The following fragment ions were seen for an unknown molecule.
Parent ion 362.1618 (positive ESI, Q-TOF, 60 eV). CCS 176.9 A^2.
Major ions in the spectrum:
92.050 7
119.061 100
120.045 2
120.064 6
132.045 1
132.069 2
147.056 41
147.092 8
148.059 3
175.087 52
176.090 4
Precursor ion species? [M+H]+. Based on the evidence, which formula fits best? C20H19N5O2. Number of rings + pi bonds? 14. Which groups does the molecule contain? amide; benzene ring; imidazole; pyrazole. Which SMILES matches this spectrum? c1cccc2c1n(CC(=O)Nc1cccc(-n3cccn3)c1)c(=O)n2CC. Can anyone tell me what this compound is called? 2-(3-ethyl-2-oxo-2,3-dihydro-1H-1,3-benzodiazol-1-yl)-N-[3-(1H-pyrazol-1-yl)phenyl]acetamide.
